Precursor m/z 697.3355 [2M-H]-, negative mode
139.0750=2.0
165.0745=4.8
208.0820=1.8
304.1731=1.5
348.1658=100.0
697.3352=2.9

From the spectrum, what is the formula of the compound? C19H27NO3S
SMILES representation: O=C(NC1CCCC(C(=O)O)CC1)c1csc(C2CCCCC2)c1
Instrument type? Bruker timsTOF Pro 2
Energy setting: 20/40/60 eV combined
Collision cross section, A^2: 265.0
